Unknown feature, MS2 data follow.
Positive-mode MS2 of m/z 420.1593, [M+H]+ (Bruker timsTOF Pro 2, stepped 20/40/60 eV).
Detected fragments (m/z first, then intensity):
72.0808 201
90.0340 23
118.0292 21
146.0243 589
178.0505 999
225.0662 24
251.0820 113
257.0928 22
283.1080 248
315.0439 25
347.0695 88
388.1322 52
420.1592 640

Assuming [M+H]+, what neutral mass results? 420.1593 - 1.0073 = 419.1520 Da.
formula_candidates=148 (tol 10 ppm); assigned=C20H25N3O5S; error=+1.3 ppm; rdbe=10
With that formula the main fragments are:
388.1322 C19H22N3O4S+, loss of methanol (CH4O)
347.0695 C16H15N2O5S+, loss of diethylamine (C4H11N)
283.1080 C16H15N2O3+, loss of C4H11NO2S
251.0820 C15H11N2O2+, loss of C5H15NO3S
178.0505 C9H8NO3+, loss of C11H18N2O2S
146.0243 C8H4NO2+, loss of C12H22N2O3S
72.0808 C4H10N+, loss of C16H16N2O5S
Identified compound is methyl N-(4-{[5-(diethylsulfamoyl)-2-methylphenyl]carbamoyl}phenyl)carbamate; C20H25N3O5S; N(CC)(CC)S(=O)(=O)c1ccc(C)c(NC(=O)c2ccc(NC(=O)OC)cc2)c1
